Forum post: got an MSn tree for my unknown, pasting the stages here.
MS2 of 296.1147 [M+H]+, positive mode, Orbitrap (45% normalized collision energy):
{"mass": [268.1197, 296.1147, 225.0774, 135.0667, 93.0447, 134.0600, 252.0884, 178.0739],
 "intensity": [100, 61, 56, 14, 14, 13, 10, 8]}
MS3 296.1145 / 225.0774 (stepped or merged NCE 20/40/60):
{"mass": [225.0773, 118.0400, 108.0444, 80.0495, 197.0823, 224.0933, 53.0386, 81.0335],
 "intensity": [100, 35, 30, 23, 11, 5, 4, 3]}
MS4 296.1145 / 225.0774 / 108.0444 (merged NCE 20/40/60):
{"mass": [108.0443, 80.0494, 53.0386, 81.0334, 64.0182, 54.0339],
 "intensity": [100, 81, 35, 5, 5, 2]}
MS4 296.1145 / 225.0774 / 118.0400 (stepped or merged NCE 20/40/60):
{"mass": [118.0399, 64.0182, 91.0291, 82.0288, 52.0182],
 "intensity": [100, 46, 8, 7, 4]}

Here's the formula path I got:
C15H14N5O2+, minus C3H5NO gives C12H9N4O+, minus C6H3N3 gives C6H6NO+
C15H14N5O2+, minus C3H5NO gives C12H9N4O+, minus C6H5NO gives C6H4N3+
Give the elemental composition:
C15H13N5O2
Structure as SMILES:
CC1Oc2ccc(Nc3ncnc4[nH]ccc34)cc2NC1=O
